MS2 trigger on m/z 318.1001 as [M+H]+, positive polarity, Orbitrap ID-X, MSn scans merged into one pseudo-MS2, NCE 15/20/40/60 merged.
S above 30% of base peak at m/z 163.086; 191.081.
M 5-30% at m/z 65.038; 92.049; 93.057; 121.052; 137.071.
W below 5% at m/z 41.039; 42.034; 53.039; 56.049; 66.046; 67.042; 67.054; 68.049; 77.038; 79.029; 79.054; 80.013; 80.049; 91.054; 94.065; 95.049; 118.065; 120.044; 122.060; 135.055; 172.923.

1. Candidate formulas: C16H16ClN3O2 (-0.9 ppm), C8H18Cl2FN7O (-1.8 ppm), C10H17F2NO8 (+1.9 ppm), C11H13F2N5O4 (-2.3 ppm), C13H17ClFN3O3 (-4.5 ppm); 23 CHNOPSFCl formulas within 5 ppm
2. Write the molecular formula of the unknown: C16H16ClN3O2
3. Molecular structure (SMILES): CC(C(=O)Nc1ccccc1Cl)n1nc(C2CC2)ccc1=O
